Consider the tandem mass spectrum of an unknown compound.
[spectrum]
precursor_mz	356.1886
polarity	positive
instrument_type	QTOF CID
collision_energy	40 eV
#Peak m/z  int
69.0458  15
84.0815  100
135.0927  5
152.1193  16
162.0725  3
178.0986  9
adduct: [M+H]+
precursor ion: C19H23FN5O+
formula: C19H22FN5O
smiles: C1CCCN(C(=O)NCCc2c[nH]c3cc(F)ccc23)C1c1ncc[nH]1
